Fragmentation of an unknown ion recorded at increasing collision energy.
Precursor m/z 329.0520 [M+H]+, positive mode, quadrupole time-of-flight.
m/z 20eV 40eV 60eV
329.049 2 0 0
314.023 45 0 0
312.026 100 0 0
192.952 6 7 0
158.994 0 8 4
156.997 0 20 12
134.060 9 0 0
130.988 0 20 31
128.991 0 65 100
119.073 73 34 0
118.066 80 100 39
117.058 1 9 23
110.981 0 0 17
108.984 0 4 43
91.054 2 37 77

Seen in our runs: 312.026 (C14H12ClFNO2S+) tops the low-energy scan, 128.991 (C6H3ClF+) tops the high-energy scan.
Q: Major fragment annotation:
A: 312.026 C14H12ClFNO2S+, 128.991 C6H3ClF+, 119.073 C8H9N+, 117.058 C8H7N+, 108.984 C6H2Cl+, 91.054 C7H7+
Q: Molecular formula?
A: C14H14ClFN2O2S
Q: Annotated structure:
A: NC(CNS(=O)(=O)c1cc(F)ccc1Cl)c1ccccc1
